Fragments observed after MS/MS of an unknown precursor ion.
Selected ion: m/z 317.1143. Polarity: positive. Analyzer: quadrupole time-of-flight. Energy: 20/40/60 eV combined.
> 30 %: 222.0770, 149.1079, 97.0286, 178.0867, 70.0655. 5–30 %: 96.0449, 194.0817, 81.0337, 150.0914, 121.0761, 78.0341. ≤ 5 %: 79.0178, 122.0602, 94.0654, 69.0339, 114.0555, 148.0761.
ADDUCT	[M+H]+
FORMULA	C16H16N2O5
SMILES	C1CC(C(=O)O)N(C(=O)c2ccc(Cn3ccccc3=O)o2)C1
